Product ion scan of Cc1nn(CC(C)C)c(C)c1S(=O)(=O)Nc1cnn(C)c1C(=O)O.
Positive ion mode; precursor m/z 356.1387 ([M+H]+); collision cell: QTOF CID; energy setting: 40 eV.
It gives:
abundant (over 30%) at m/z 217.1011 [C9H17N2O2S+], 200.0991, 161.0387, 159.0233, 152.1316 [C9H16N2+], 144.0360.
less abundant (5 to 30%) at m/z 215.0856 [C9H15N2O2S+], 141.0540, 128.0410 [C5H8N2S+], 124.0512 [C5H6N3O+], 123.0464, 109.0770 [C6H9N2+].
Collision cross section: 177.6
